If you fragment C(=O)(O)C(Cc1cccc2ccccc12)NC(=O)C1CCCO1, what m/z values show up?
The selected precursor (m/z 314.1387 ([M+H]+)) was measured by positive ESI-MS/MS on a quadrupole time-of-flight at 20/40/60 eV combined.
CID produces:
above 30% of base peak: m/z 71.0492 [C4H7O+]	116.0711 [C5H10NO2+]	153.0704 [C12H9+]	216.1026 [C13H14NO2+]
5-30%: m/z 129.0705 [C10H9+]	152.0623 [C12H8+]	157.0657	170.0969 [C12H12N+]	181.0648 [C13H9O+]	198.0918 [C13H12NO+]	199.0760 [C13H11O2+]	268.1336 [C17H18NO2+]	314.1393 [C18H20NO4+]
below 5%: m/z 128.0626 [C10H8+]	143.0856 [C11H11+]
CCS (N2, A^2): 166.8
